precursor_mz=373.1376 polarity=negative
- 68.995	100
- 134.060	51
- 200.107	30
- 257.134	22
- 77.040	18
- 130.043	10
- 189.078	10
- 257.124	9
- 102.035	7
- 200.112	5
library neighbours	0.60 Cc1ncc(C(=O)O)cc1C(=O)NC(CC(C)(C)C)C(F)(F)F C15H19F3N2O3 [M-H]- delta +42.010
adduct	[M+HCOO]-
formula	C16H19F3N2O2
fragments	200.107 C13H14NO-, 134.060 C8H8NO-, 68.995 CF3-
name	N1-methyl-N3-[1-(trifluoromethyl)cyclohexyl]benzene-1,3-dicarboxamide
smiles	CNC(=O)c1cccc(C(=O)NC2(C(F)(F)F)CCCCC2)c1
instrument	Bruker timsTOF Pro 2
collision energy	60 eV
ccs	179.9
